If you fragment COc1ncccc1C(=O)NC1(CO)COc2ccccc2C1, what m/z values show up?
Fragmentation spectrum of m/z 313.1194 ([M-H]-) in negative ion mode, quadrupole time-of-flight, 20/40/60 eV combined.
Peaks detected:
major: 151.0513 [C7H7N2O2-], 313.1198 [C17H17N2O4-] | moderate: 133.0642 [C9H9O-], 283.1088 [C16H15N2O3-], 295.1074 [C17H15N2O3-] | minor: 107.0507 [C7H7O-], 131.0498 [C9H7O-], 161.0598 [C10H9O2-], 189.0669 [C10H9N2O2-], 242.0820
CCS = 175.5
